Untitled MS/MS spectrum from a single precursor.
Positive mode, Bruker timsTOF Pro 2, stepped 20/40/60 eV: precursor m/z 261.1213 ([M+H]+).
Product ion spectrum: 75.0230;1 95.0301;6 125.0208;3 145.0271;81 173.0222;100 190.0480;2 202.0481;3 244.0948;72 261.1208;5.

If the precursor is [M+H]+, then M = 261.1213 - 1.0073 = 260.1140 Da.
17 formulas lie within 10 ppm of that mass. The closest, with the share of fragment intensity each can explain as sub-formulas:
C12H15F3N2O +1.4 ppm, 100%
C7H13FN8O2 -2.0 ppm, 98%
C10H12N8O +2.4 ppm, 98%
Going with C12H15F3N2O here - most fragments fit it, +1.4 ppm off, RDBE 5.
Annotated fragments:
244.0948 C12H13F3NO+, loss of ammonia (H3N)
202.0481 C9H7F3NO+, loss of C3H9N
173.0222 C8H4F3O+, loss of C4H12N2
145.0271 C7H4F3+, loss of C5H12N2O
Portions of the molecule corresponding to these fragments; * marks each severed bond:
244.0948 *CC(C)CNC(=O)c1ccc(C(F)(F)F)cc1
202.0481 *CNC(=O)c1ccc(C(F)(F)F)cc1
173.0222 *C(=O)c1ccc(C(F)(F)F)cc1
145.0271 *c1ccc(C(F)(F)F)cc1
Identity: N-(3-amino-2-methylpropyl)-4-(trifluoromethyl)benzamide, C12H15F3N2O, structure CC(CN)CNC(=O)c1ccc(C(F)(F)F)cc1.
